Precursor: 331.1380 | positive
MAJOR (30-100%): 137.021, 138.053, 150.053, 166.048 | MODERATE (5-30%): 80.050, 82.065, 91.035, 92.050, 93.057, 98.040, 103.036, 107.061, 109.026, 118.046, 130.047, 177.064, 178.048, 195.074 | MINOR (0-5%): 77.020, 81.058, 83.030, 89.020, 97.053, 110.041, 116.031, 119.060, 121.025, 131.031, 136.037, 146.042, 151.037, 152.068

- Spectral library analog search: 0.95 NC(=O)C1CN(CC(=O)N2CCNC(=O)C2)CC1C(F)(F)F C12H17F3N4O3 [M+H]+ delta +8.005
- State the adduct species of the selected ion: [M+H]+
- Proposed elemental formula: C14H17F3N4O2
- Formula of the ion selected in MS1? C14H18F3N4O2+
- double_bond_equivalents: 7
- Proposed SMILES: NC(=O)C1CN(CC(=O)NCc2cccnc2)CC1C(F)(F)F
- Compound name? (3S,4S)-1-({[(pyridin-3-yl)methyl]carbamoyl}methyl)-4-(trifluoromethyl)pyrrolidine-3-carboxamide
- Instrument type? Bruker timsTOF Pro 2
- Energy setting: 60 eV
- CCS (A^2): 166.9
